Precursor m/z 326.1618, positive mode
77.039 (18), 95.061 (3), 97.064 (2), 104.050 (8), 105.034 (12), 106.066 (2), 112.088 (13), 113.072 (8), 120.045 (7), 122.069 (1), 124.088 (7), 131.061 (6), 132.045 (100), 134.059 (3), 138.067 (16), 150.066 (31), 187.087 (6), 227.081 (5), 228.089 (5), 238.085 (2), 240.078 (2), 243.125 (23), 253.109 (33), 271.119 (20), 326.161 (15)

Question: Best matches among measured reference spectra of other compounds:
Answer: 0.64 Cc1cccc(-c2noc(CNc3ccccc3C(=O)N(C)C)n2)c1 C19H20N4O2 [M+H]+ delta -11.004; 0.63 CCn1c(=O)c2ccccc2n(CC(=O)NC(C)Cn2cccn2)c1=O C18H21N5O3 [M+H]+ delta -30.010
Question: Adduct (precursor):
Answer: [M+H]+
Question: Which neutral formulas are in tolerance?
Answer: C11H25Cl2N7 (-1.0 ppm), C14H20FN5O3 (-1.5 ppm), C17H19N5O2 (+2.0 ppm), C13H25ClFN3O3 (-7.1 ppm), C15H29Cl2NO2 (-9.3 ppm); 31 CHNOPSFCl formulas within 10 ppm
Question: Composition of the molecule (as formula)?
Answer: C17H19N5O2
Question: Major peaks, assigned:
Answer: 253.109 C14H13N4O+, 150.066 C7H8N3O+, 132.045 C8H6NO+
Question: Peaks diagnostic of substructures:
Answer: 105.034 = benzoyl; 77.039 = phenyl
Question: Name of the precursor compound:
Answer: 2-({[(1,3-dimethyl-1H-pyrazol-5-yl)carbamoyl]methyl}amino)-N-(prop-2-yn-1-yl)benzamide
Question: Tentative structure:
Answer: C#CCNC(=O)c1ccccc1NCC(=O)Nc1cc(C)nn1C
Question: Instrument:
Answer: Bruker timsTOF Pro 2
Question: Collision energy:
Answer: 20/40/60 eV combined
Question: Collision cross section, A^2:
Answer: 179.4
